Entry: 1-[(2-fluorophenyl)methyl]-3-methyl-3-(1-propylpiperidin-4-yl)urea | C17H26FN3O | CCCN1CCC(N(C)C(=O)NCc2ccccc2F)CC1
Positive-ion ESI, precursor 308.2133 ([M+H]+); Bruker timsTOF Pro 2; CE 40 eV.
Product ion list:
[84.082,7] C5H10N+
[98.097,6] C6H12N+
[124.113,3] C8H14N+
[126.129,100] C8H16N+
[157.171,3] C9H21N2+
CCS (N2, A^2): 173.0
